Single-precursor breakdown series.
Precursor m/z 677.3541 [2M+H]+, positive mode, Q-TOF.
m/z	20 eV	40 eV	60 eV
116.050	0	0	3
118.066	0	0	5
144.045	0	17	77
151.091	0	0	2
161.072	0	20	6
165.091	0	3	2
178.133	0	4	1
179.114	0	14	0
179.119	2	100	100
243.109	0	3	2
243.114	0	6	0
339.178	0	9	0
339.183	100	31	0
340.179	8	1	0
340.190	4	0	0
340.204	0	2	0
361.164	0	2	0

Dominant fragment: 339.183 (C19H23N4O2+) at low energy, 179.119 (C10H15N2O+) at high energy.
Question: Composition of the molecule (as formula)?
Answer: C19H22N4O2
Question: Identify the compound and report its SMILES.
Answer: CCn1cc(C2OCCCC2NC(=O)c2cccc3[nH]ccc23)cn1
Question: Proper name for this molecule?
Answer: N-[(2R,3S)-2-(1-ethyl-1H-pyrazol-4-yl)oxan-3-yl]-1H-indole-4-carboxamide
